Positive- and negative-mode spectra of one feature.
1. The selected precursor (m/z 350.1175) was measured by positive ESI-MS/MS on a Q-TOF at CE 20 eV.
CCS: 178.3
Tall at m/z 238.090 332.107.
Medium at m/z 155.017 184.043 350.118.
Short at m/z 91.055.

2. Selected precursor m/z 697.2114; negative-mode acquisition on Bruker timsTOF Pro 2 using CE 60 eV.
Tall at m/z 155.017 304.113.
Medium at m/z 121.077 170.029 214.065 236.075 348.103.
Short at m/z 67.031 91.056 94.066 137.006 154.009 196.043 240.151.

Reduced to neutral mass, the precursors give 349.1102 from 350.1175 as [M+H]+, 349.1093 from 697.2114 as [2M-H]-.
Neutral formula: C16H19N3O4S. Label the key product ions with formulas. from the [M+H]+ precursor, 332.107 C16H18N3O3S+; 238.090 C12H16NO2S+; 184.043 C8H10NO2S+; 155.017 C7H7O2S+; 91.055 C7H7+. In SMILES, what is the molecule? Cc1ccccc1S(=O)(=O)N1CCCC(n2cc(C(=O)O)cn2)C1.
